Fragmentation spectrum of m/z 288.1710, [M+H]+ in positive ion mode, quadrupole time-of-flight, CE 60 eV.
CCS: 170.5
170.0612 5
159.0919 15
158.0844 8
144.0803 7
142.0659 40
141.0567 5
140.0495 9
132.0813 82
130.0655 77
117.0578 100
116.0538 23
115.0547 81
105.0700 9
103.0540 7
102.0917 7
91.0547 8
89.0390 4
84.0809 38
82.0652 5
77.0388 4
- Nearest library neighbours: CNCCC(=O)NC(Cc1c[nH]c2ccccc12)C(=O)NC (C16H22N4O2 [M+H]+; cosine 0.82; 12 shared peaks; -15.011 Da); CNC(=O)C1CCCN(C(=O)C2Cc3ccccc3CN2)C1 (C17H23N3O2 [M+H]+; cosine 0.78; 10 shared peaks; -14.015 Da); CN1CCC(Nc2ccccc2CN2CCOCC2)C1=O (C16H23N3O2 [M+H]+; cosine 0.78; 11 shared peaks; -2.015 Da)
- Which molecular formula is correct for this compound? C16H21N3O2
- Precursor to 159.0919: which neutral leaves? C6H11NO2
- Notable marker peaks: 159.0919 = tryptophan immonium, 130.0655 = indolylmethyl (quinolinium), 84.0809 = tetrahydropyridinium (piperidine type)
- Structure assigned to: (2R)-2-amino-1-(3-hydroxypiperidin-1-yl)-3-(1H-indol-3-yl)propan-1-one
- Predicted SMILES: NC(Cc1c[nH]c2ccccc12)C(=O)N1CCCC(O)C1
